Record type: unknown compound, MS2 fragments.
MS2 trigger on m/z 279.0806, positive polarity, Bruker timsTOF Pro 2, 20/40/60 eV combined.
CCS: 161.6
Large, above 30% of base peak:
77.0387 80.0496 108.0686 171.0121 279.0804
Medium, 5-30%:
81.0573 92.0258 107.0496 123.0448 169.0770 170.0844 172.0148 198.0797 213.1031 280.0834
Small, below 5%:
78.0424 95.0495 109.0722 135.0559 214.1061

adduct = [M+H]+
formula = C13H14N2O3S
name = 4-methoxy-N-(4-methylpyridin-2-yl)benzene-1-sulfonamide
smiles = c1cnc(NS(=O)(=O)c2ccc(OC)cc2)cc1C
